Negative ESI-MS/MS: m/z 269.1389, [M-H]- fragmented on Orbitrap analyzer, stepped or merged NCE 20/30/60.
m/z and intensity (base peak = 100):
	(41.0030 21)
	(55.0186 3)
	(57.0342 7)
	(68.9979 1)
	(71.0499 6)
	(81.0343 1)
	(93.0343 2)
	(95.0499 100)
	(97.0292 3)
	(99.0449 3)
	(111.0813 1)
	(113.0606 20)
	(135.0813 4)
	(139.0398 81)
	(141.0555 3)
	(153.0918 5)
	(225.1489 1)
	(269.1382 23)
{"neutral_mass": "270.1467", "precursor_ion": "C14H21O5-", "formula": "C14H22O5", "rdbe": "4", "groups": "alcohol", "smiles": "Cc1c(O)cc(CC(O)C(C)C(O)C(C)C)oc1=O"}
